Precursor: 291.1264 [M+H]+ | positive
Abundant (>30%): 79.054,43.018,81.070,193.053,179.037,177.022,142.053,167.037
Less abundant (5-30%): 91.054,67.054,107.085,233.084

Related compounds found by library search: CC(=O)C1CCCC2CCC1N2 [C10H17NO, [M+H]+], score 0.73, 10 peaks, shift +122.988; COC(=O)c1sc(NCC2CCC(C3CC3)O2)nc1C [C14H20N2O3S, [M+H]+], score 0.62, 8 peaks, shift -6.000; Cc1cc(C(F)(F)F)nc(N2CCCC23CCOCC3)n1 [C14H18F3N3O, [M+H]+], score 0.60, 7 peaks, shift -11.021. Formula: C16H19ClN2O. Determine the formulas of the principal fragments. 193.053 C10H10ClN2+; 179.037 C9H8ClN2+; 81.070 C6H9+; 79.054 C6H7+; 43.018 C2H3O+. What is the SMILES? Cc1c(N2C3CCC2CC(C)(O)C3)ccc(C#N)c1Cl. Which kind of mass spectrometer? Orbitrap ID-X. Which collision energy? 60% (normalized).
